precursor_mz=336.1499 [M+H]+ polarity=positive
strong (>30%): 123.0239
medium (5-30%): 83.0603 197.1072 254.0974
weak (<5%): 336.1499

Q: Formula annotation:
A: C20H18FN3O
Q: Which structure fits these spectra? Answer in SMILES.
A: c1cccc(F)c1C(=O)N1Cc2ccccc2C(c2cnn(C)c2)C1
Q: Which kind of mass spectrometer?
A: Orbitrap ID-X
Q: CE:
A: NCE 30
